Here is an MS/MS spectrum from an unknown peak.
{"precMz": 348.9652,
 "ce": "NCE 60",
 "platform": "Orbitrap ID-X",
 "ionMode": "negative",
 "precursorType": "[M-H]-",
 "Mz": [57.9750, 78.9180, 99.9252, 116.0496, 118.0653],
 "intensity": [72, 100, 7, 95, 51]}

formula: C14H11BrN2O2S
smiles: O=C(NC(=S)N1CCc2ccccc21)c1ccc(Br)o1
